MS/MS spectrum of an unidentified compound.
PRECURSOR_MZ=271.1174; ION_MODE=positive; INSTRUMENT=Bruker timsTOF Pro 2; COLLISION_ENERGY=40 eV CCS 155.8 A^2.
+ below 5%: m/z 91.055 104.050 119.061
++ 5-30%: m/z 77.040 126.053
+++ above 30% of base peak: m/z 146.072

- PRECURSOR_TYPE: [M+H]+
- From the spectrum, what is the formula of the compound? C12H13F3N4
- Molecular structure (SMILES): FC(F)(F)CCNCc1nncn1-c1ccccc1
